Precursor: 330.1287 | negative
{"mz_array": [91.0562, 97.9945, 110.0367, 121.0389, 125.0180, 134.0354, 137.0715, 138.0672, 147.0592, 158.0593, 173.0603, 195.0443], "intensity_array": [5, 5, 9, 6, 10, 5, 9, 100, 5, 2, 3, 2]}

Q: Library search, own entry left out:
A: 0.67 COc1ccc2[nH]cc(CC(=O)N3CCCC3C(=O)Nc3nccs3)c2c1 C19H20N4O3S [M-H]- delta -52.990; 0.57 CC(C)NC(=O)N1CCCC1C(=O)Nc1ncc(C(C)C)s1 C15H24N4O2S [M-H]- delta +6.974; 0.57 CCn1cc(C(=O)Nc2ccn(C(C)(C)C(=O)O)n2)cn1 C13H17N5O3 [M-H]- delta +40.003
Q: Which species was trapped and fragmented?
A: [M-H]-
Q: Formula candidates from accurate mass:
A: C13H24ClF2NO4 (-0.7 ppm), C17H21N3O2S (+1.6 ppm), C10H18FN9OS (+6.3 ppm), C10H21F3N5O2P (-7.6 ppm), C14H23Cl2N5 (+8.8 ppm); 52 CHNOPSFCl formulas within 10 ppm
Q: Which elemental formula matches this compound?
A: C17H21N3O2S
Q: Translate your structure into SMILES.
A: O=C(NCC(O)Cc1ccccc1)C1CCCN1c1nccs1
Q: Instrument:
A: Bruker timsTOF Pro 2
Q: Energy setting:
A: 60 eV
Q: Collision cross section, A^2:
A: 179.3
